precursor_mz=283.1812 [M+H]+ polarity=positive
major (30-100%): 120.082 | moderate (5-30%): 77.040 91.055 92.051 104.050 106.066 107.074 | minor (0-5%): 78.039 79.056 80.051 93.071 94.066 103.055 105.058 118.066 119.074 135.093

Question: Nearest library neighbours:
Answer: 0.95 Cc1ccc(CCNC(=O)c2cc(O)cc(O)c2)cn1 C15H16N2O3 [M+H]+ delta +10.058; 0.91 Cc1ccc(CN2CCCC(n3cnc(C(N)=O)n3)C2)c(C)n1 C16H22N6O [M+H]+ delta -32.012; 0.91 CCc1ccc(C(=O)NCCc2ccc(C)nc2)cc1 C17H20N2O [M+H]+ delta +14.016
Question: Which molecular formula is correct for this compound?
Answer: C18H22N2O
Question: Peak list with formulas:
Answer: 120.082 C8H10N+, 107.074 C7H9N+, 77.040 C6H5+
Question: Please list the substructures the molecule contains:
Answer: amide, benzene ring, pyridine
Question: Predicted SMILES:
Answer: CCC(C(=O)NCCc1ccc(C)nc1)c1ccccc1
Question: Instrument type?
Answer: Bruker timsTOF Pro 2
Question: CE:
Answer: 60 eV
Question: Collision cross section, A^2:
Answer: 161.6
